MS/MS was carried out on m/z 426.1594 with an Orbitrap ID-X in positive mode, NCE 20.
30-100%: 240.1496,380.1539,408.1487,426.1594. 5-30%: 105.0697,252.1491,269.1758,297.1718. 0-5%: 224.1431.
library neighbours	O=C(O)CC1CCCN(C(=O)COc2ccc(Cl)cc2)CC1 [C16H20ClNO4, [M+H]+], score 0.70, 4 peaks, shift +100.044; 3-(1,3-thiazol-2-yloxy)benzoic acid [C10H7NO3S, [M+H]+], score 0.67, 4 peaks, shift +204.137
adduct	[M+H]+
neutral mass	425.1522
formula	C21H23N5O3S
precursor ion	C21H24N5O3S+
fragments	408.1487 C21H22N5O2S+, 380.1539 C20H22N5OS+, 297.1718 C17H21N4O+, 269.1758 C16H21N4+, 240.1496 C15H18N3+, 105.0697 C8H9+
neutral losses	H2O (water) to 408.1487, CH2O2 (formic acid (or H2O + CO)) to 380.1539
smiles	O=C(c1cncs1)N1CCC(Cc2cn(CCc3ccccc3)nn2)(C(=O)O)CC1
